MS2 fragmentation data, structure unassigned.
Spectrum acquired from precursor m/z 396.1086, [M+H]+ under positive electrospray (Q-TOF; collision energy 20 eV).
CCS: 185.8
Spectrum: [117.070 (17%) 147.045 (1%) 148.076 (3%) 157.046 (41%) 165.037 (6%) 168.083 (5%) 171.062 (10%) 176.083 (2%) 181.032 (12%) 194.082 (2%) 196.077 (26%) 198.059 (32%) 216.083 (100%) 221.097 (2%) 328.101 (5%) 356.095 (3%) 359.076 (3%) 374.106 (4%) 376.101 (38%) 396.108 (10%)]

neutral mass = 395.1003
precursor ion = C19H20F2NO4S+
fragments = 376.101 C19H19FNO4S+, 216.083 C10H12F2NO2+, 196.077 C10H11FNO2+, 157.046 C8H7F2O+, 117.070 C9H9+
neutral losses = FH (hydrogen fluoride) to 376.101
formula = C19H19F2NO4S
rdbe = 10
groups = amide; benzene ring
smiles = O=C(CCc1ccc(OC(F)F)cc1)NC1CS(=O)(=O)Cc2ccccc21
name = 3-[4-(difluoromethoxy)phenyl]-N-(2,2-dioxo-3,4-dihydro-1H-2lambda6-benzothiopyran-4-yl)propanamide
